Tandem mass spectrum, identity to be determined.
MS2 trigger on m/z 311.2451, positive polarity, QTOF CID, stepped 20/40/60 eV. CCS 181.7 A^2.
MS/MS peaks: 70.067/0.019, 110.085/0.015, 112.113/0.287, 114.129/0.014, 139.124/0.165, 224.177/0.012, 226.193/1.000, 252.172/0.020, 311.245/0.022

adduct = [M+H]+
neutral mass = 310.2369
precursor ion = C16H31N4O2+
formula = C16H30N4O2
rdbe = 4
groups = lactam; tertiary amine; urea; piperazine
name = 4-[2-oxo-1-(propan-2-yl)piperidin-3-yl]-N-(propan-2-yl)piperazine-1-carboxamide
smiles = CC(C)NC(=O)N1CCN(C2CCCN(C(C)C)C2=O)CC1
